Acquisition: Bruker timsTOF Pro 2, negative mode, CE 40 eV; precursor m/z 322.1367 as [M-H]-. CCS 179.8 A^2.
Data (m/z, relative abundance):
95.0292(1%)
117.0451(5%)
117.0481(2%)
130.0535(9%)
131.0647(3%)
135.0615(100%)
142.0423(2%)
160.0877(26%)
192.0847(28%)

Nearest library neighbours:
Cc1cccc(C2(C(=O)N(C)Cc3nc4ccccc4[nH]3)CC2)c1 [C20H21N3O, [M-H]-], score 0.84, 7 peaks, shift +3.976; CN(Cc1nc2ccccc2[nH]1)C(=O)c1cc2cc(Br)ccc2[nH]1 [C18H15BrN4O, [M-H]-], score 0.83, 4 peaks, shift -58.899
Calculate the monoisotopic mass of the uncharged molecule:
323.1434
Give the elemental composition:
C19H18FN3O
Precursor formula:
C19H17FN3O-
What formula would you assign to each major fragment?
192.0847 C11H11FNO-; 160.0877 C9H10N3-; 135.0615 C9H8F-; 130.0535 C8H6N2-; 117.0451 C7H5N2-
Structure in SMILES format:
CN(Cc1nc2ccccc2[nH]1)C(=O)C1(c2ccc(F)cc2)CC1
